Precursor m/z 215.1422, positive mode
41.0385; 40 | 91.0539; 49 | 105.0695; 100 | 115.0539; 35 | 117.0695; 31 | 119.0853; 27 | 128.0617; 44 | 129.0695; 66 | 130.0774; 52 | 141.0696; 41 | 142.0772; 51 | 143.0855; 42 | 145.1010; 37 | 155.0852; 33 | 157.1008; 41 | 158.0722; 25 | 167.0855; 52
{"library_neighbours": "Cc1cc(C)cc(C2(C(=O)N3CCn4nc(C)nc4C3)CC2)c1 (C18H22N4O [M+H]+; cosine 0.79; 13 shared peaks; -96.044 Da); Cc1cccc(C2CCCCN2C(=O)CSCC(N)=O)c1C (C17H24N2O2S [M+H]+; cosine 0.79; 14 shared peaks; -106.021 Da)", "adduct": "[M+H-2H2O]+", "candidate_formulas": "C10H23ClN4O (+0.1 ppm), C13H24F2S (-2.5 ppm), C8H19FN6O2 (+2.8 ppm), C15H22O3 (-3.4 ppm); 5 CHNOPSFCl formulas within 5 ppm", "formula": "C15H22O3", "fragments": "167.0855 C13H11+; 143.0855 C11H11+; 142.0772 C11H10+; 130.0774 C10H10+; 129.0695 C10H9+; 128.0617 C10H8+; 105.0695 C8H9+; 91.0539 C7H7+", "class": "Lipids and lipid-like molecules > Prenol lipids", "np_class": "Terpenoids; Sesquiterpenoids; Guaiane sesquiterpenoids", "smiles": "CC1=CC(=O)C(=C(C)C)CC2(O)C1CCC2(C)O", "name": "Procurcumadiol", "main_family": "Zingiberaceae", "instrument": "Orbitrap ID-X", "collision_energy": "NCE 60"}
